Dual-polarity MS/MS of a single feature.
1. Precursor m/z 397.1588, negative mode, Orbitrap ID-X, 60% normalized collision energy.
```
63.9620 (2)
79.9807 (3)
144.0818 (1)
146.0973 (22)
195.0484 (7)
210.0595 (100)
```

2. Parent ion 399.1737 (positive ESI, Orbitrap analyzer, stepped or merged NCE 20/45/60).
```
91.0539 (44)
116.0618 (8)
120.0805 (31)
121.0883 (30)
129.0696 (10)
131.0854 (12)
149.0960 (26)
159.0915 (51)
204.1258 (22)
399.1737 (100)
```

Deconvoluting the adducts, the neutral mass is 398.1661 from 397.1588 as [M-H]-; 398.1664 from 399.1737 as [M+H]+.
Formula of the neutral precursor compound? C22H26N2O3S. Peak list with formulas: from the [M+H]+ precursor, 204.1258 C12H16N2O+; 159.0915 C10H11N2+; 121.0883 C8H11N+; 120.0805 C8H10N+; 91.0539 C7H7+. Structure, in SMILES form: Cc1ccc(N2CC(CNS(=O)(=O)c3ccc4c(c3)CCCC4)CC2=O)cc1.
